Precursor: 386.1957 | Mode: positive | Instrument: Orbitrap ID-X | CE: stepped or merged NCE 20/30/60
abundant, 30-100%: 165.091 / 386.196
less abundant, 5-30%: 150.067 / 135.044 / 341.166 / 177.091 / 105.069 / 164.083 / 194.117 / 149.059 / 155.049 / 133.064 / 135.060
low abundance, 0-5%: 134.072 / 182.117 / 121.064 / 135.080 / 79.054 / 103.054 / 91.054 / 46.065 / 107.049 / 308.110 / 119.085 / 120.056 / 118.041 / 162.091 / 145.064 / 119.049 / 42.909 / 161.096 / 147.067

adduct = [M+H]+
formula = C22H27NO5
smiles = COc1ccc(CCNC(=O)COc2cccc3c2OC(C)(C)C3)cc1OC
